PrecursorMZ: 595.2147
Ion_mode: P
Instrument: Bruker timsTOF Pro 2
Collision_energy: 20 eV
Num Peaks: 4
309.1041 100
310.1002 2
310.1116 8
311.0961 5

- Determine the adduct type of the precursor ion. [2M+Na]+
- Neutral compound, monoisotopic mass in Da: 286.1140
- Which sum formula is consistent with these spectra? C16H18N2OS
- Major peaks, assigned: 309.1041 C16H18N2NaOS+
